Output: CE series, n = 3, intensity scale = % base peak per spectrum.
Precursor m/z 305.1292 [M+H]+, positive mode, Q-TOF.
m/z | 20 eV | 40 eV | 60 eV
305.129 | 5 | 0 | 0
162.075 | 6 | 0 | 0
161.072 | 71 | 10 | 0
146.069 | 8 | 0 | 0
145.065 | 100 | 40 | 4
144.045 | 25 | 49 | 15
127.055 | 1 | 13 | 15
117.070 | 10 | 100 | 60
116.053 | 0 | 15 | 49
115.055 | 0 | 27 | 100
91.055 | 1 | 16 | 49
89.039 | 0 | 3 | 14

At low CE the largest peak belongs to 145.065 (C10H9O+); by high CE, 115.055 (C9H7+) is largest.
Which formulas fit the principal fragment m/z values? 161.072 C9H9N2O+, 145.065 C10H9O+, 144.045 C9H6NO+, 127.055 C10H7+, 117.070 C9H9+, 115.055 C9H7+, 91.055 C7H7+, 89.039 C7H5+. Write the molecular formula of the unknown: C19H16N2O2. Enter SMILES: N#CCc1ccc(C(=O)NCCc2cc3ccccc3o2)cc1.
